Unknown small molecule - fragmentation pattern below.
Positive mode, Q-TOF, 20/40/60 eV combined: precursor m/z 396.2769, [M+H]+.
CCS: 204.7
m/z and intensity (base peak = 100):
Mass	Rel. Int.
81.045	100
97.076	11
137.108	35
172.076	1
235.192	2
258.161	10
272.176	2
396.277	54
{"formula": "C23H33N5O", "groups": "amide; tertiary amine; benzene ring; piperazine; pyrazole", "smiles": "N1(Cc2cnn(C(C)(C)C)c2)CCN(CC(=O)N2CCCc3ccccc32)CC1", "name": "2-{4-[(1-tert-butyl-1H-pyrazol-4-yl)methyl]piperazin-1-yl}-1-(1,2,3,4-tetrahydroquinolin-1-yl)ethan-1-one"}
